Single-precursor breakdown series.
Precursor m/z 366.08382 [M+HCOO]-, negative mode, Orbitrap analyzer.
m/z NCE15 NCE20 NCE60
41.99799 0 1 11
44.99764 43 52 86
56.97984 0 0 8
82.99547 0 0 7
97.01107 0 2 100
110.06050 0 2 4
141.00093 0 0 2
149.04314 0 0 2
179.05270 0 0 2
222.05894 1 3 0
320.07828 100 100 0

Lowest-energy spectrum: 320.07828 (C16H18NO2S2-) on top. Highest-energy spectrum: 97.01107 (C5H5S-) on top.
Give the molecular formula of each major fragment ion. 320.07828 C16H18NO2S2-; 97.01107 C5H5S-; 41.99799 CNO-. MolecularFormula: C16H19NO2S2. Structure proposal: c1(C(NC(=O)c2cc(C)cs2)C2CCOCC2)cccs1.
